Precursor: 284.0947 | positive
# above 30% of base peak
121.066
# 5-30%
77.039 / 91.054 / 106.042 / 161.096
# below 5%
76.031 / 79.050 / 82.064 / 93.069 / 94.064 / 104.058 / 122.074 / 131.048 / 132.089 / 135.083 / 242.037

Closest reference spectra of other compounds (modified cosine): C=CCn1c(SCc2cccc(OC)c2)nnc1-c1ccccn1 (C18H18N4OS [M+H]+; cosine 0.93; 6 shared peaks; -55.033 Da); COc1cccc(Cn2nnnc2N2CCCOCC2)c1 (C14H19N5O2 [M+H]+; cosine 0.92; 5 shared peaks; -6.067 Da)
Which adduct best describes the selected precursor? [M+H]+
Which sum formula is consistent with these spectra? C13H17NO4S
What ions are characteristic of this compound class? 91.054 = benzyl/tropylium; 77.039 = phenyl
Anyone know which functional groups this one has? amide, sulfone, methoxy, benzene ring
Structural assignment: COc1cccc(CS(=O)(=O)CC(=O)NC2CC2)c1
Instrument: Bruker timsTOF Pro 2
Which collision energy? 20/40/60 eV combined
CCS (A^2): 157.7
